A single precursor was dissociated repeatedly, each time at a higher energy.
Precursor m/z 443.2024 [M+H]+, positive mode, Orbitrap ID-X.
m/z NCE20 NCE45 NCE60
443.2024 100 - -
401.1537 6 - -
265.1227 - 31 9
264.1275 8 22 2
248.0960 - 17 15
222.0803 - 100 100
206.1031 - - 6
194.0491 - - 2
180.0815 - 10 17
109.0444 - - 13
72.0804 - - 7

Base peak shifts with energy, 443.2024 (C22H28FN6OS+) first, then 222.0803 (C9H12N5S+) at the top of the ramp.
- Composition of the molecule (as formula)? C22H27FN6OS
- SMILES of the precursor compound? CC(C)Sc1nc(N2CCCC2)c2cnn(CCNC(=O)Cc3ccc(F)cc3)c2n1
